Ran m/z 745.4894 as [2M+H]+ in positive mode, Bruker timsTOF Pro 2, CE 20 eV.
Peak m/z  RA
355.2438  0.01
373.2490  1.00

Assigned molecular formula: C22H32N2O3
